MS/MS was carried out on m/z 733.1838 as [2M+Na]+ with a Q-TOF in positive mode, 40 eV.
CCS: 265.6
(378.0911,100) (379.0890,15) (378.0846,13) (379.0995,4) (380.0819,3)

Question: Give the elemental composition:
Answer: C18H17N3O3S
Question: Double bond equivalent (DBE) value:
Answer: 12
